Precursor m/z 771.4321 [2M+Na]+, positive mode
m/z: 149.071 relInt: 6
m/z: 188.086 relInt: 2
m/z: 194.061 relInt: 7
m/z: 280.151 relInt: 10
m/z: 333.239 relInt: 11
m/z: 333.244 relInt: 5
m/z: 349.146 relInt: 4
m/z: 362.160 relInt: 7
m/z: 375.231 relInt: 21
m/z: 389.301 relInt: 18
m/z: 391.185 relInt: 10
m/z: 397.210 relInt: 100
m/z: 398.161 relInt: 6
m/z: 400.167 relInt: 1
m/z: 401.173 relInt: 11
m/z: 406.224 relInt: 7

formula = C21H30N2O4
precursor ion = C42H60N4NaO8+
fragments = 397.210 C21H30N2NaO4+; 149.071 C8H9N2O+
smiles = CCOc1ccc(C2CC2NC(=O)N2CCOC3(CCOCC3)CC2)cc1
name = N-[(1R,2S)-2-(4-ethoxyphenyl)cyclopropyl]-3,7-dioxa-10-azaspiro[5.6]dodecane-10-carboxamide
instrument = Bruker timsTOF Pro 2
collision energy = 40 eV
ccs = 274.4
